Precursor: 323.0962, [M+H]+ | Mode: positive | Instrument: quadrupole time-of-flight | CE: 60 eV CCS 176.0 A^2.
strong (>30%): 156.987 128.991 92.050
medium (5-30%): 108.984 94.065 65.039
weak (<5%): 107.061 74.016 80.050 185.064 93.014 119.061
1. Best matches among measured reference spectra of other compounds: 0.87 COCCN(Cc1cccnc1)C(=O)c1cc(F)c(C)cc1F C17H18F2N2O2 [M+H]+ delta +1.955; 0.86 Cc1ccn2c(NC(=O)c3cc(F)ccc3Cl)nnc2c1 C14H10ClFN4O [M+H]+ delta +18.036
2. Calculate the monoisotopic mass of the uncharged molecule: 322.0884
3. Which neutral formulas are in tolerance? C16H16ClFN2O2 (+1.5 ppm), C12H18O10 (-3.3 ppm), C14H12F2N4O3 (+3.7 ppm), C16H19ClN2OS (-5.4 ppm), C11H16ClF5N2O (+5.6 ppm); 71 CHNOPSFCl formulas within 10 ppm
4. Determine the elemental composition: C16H16ClFN2O2
5. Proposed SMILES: COCCN(Cc1cccnc1)C(=O)c1ccc(Cl)cc1F
